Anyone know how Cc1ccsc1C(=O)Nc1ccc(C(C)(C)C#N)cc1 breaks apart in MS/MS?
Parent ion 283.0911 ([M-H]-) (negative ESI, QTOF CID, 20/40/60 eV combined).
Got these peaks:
70.9957  7, 96.0037  3 <C5H4S->, 97.0115  53 <C5H5S->, 256.0800  100 <C15H14NOS->, 283.0910  79 <C16H15N2OS->
Ion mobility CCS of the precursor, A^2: 174.3
